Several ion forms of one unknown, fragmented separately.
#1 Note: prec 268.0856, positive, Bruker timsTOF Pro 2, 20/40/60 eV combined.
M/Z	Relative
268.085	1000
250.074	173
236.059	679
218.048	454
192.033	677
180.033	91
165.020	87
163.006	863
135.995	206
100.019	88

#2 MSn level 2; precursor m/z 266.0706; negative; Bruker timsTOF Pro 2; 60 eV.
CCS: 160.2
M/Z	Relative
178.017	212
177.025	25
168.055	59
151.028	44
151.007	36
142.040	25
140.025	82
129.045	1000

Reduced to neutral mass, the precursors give 267.0783 from 268.0856 as [M+H]+, 267.0779 from 266.0706 as [M-H]-.
- Provide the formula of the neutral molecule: C12H14ClN3O2
- What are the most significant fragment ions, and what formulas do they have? from the [M+H]+ precursor, 250.074 C12H13ClN3O+, 236.059 C11H11ClN3O+, 218.048 C11H9ClN3+, 192.033 C9H7ClN3+, 163.006 C8H4ClN2+
- Annotated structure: COCC(O)CNc1ccc2cc(Cl)cnc2n1
